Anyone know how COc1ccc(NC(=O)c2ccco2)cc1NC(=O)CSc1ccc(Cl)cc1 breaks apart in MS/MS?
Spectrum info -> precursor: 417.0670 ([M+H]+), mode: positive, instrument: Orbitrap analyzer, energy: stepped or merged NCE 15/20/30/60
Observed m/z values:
44.9792 → 0.045
95.0126 → 0.159
108.0441 → 0.046
137.0707 → 0.249
138.0785 → 0.025
140.0704 → 0.046
156.9872 → 0.060
189.0659 → 0.027
215.0817 → 0.027
218.0688 → 0.066
233.0921 → 1.000
417.0674 → 0.065
